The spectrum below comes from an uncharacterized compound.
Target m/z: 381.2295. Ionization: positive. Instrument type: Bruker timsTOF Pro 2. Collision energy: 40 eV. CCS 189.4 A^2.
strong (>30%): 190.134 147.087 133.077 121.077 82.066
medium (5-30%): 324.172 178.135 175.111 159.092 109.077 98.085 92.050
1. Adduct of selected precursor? [M+H]+
2. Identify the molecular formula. C22H28N4O2
3. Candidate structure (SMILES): Cc1cc2c(cc1C)OC(C(=O)NCc1cccnc1N1CCN(C)CC1)C2
